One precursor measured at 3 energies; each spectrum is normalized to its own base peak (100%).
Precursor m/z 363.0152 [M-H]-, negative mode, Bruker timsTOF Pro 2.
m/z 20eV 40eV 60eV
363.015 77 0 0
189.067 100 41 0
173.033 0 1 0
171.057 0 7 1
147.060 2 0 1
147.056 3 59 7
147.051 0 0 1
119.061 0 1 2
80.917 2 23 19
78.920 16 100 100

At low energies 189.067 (C10H9N2O2-) dominates the spectrum; 78.920 (Br-) does so at high energies.
formula: C16H14BrFN2O2
smiles: CC(=O)Nc1ccc(NC(=O)c2ccc(F)cc2Br)cc1C
